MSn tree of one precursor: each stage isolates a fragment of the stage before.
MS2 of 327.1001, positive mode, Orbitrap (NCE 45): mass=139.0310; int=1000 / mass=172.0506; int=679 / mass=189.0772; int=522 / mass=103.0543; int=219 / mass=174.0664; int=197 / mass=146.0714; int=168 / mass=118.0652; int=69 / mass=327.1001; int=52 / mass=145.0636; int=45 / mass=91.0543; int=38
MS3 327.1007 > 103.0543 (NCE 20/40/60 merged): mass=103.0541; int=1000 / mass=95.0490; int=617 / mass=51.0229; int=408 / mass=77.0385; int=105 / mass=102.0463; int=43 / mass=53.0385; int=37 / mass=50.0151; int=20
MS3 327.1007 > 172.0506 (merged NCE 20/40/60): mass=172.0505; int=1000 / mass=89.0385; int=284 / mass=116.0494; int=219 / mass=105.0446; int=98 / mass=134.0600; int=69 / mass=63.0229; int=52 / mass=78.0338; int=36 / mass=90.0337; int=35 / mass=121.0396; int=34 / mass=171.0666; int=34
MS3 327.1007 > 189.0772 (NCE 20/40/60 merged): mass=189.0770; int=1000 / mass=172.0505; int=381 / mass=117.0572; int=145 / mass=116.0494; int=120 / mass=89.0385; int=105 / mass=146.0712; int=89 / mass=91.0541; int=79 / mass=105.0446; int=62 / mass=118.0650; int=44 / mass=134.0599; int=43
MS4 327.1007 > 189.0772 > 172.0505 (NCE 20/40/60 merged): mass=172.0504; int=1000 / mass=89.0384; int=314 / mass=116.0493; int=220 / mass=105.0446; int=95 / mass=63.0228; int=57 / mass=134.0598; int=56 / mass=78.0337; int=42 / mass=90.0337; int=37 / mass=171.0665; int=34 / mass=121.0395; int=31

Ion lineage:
C17H16ClN4O+ -(C9H9ClN4O)-> C8H7+
C17H16ClN4O+ -(C8H10ClN)-> C9H6N3O+
C17H16ClN4O+ -(C8H7Cl)-> C9H9N4O+ -(H3N)-> C9H6N3O+
- What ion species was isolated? [M+H]+
- Identify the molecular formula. C17H15ClN4O
- Putative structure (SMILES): CC(NC(=O)c1cn[nH]c1-c1cccnc1)c1ccc(Cl)cc1
